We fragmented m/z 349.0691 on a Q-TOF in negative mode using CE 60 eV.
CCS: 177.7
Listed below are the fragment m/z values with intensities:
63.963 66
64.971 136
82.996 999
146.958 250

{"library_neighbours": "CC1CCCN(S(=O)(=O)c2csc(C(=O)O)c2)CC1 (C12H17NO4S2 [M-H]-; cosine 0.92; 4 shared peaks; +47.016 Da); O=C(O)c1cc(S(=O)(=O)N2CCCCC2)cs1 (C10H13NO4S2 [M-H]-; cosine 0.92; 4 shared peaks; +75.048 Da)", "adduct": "[M-H]-", "candidate_formulas": "C16H18N2O3S2 (+1.4 ppm), C10H15ClF4N4O3 (-1.4 ppm), C11H10F4N6O3 (+3.8 ppm), C14H17F2O6P (+9.4 ppm); 126 CHNOPSFCl formulas within 10 ppm", "formula": "C16H18N2O3S2", "rdbe": "9", "smiles": "Cc1cccc(NC(=O)c2sccc2S(=O)(=O)NC2CC2)c1C"}
